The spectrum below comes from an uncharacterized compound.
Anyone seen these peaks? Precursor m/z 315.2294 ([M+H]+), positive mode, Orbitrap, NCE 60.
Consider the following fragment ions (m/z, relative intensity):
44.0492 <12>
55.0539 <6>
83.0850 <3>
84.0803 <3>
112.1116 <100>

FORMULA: C17H26N6
SMILES: Cc1cc(N2CCCC2)n2nc(CN3CCCCC3C)nc2n1
NAME: 2-METHYL-1-{[5-METHYL-7-(PYRROLIDIN-1-YL)-[1,2,4]TRIAZOLO[1,5-A]PYRIMIDIN-2-YL]METHYL}PIPERIDINE
